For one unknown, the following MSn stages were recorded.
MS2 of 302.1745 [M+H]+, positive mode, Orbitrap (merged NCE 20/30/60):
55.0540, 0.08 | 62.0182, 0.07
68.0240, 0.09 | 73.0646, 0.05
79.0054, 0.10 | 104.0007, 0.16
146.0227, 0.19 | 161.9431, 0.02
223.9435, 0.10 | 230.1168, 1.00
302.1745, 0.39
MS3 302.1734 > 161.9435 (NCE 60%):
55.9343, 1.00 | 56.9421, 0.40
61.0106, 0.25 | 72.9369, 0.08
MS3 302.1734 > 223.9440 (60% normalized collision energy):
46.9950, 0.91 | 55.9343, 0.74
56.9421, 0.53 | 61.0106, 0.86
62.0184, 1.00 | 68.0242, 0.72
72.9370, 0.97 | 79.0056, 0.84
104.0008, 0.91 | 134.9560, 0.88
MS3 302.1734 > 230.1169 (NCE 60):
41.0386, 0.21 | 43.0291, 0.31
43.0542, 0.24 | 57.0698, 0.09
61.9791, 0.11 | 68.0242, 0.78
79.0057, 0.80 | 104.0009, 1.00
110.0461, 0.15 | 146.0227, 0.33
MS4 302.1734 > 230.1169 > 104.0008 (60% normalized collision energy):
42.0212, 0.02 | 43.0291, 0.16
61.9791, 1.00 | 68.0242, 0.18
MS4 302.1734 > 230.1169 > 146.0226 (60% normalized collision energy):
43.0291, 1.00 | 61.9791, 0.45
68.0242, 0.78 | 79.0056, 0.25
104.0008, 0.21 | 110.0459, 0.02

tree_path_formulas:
C13H25ClN5O+ -(C4H8O)-> C9H17ClN5+ -(C6H12)-> C3H5ClN5+
- Predicted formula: C13H24ClN5O
- What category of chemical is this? Aminotriazines
- What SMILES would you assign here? C(CCCC)CNc1nc(Cl)nc(NC(C)(C)CO)n1
